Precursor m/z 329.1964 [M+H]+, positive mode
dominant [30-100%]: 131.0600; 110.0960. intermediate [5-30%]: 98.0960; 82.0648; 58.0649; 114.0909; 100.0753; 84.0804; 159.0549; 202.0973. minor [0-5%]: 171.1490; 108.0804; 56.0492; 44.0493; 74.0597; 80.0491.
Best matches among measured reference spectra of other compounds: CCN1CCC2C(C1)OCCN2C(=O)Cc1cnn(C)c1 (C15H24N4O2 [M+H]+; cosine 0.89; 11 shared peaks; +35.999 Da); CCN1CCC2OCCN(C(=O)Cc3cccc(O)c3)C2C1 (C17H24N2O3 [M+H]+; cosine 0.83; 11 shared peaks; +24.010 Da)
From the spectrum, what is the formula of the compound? C18H24N4O2
Ring/double-bond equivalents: 9
Give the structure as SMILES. CCN1CCC2OCCN(C(=O)Cc3ccc4cn[nH]c4c3)C2C1
Instrument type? Orbitrap ID-X
Collision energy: NCE 60
